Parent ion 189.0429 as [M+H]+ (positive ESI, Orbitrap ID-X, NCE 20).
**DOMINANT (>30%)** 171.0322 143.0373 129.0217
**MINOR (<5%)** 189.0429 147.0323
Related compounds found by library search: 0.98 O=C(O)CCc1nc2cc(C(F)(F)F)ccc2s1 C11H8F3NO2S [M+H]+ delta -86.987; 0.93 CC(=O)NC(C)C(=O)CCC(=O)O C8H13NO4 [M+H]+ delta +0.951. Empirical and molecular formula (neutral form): C7H9ClN2O2.
